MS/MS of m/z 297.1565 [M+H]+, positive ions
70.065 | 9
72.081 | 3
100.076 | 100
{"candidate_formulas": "C13H20N4O4 (+2.6 ppm), C13H21ClN6 (-8.1 ppm), C10H24N4O4S (-8.8 ppm); 22 CHNOPSFCl formulas within 10 ppm", "formula": "C13H20N4O4", "fragments": "100.076 C5H10NO+; 72.081 C4H10N+; 70.065 C4H8N+", "smiles": "Cc1noc(COC2CN(C(=O)C3COCCN3C)C2)n1", "name": "4-methyl-3-{3-[(3-methyl-1,2,4-oxadiazol-5-yl)methoxy]azetidine-1-carbonyl}morpholine", "instrument": "Bruker timsTOF Pro 2", "collision_energy": "40 eV", "ccs": "168.2"}
